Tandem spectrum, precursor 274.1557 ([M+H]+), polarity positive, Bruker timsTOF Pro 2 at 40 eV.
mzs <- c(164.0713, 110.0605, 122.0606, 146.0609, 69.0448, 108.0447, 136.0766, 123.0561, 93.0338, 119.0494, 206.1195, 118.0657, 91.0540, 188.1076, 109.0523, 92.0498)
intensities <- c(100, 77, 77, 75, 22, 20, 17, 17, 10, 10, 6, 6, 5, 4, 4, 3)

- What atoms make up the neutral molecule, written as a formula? C15H19N3O2
- Top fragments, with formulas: 164.0713 C9H10NO2+; 122.0606 C7H8NO+; 110.0605 C6H8NO+
- SMILES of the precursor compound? CC(C)Oc1ccc(NC(=O)CCn2cccn2)cc1
- Which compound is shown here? N-[4-(propan-2-yloxy)phenyl]-3-(1H-pyrazol-1-yl)propanamide
